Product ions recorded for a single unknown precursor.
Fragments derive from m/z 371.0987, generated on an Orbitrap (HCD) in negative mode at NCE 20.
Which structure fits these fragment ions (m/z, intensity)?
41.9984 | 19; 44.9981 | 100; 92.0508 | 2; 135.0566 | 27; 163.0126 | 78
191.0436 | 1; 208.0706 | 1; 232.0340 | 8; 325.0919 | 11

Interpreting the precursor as [M+HCOO]- gives M = 371.0987 - 44.9982, i.e. 326.1005 Da.
formula_candidates=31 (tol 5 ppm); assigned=C14H13F3N4O2; error=+4.4 ppm; rdbe=9
The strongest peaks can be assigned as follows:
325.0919 C14H12F3N4O2-, loss of formic acid from the adduct (CH2O2)
232.0340 C8H5F3N3O2-, loss of C7H9NO2
163.0126 C5H2F3N2O-, loss of C10H12N2O3
135.0566 C7H7N2O-, loss of C8H7F3N2O3
41.9984 CNO-, loss of C14H14F3N3O3; cyanate
Substructure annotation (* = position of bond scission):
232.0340 *C(=O)NCCn1nc(C(F)(F)F)ccc1=O
163.0126 *n1nc(C(F)(F)F)ccc1=O
135.0566 *NC(=O)Nc1ccccc1
Output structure O=C(NCCn1nc(C(F)(F)F)ccc1=O)Nc1ccccc1, formula C14H13F3N4O2.
